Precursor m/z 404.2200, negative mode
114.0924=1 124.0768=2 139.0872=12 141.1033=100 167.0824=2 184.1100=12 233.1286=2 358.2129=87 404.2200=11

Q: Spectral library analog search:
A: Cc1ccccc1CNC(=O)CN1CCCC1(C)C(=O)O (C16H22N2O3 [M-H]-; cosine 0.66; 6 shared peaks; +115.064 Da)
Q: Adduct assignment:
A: [M+HCOO]-
Q: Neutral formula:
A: C20H29N3O3
Q: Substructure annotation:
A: amide; methoxy; urea; benzene ring
Q: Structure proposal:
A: C1(C(=O)NC)CCCC1NC(=O)NCC1CCCc2cc(OC)ccc21
Q: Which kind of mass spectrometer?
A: Bruker timsTOF Pro 2
Q: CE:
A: stepped 20/40/60 eV
Q: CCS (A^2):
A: 202.4
